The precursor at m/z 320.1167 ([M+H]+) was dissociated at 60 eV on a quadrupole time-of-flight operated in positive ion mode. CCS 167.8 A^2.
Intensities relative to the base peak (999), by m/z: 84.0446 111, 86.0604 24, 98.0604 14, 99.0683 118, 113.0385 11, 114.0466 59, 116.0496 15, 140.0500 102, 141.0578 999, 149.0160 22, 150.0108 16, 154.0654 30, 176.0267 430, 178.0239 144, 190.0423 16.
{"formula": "C16H18ClN3O2", "groups": "amide, tertiary amine, benzene ring, pyridine, morpholine, aryl chloride", "smiles": "CC1OCCN(Cc2cc(Cl)cc3cccnc23)C1C(N)=O"}
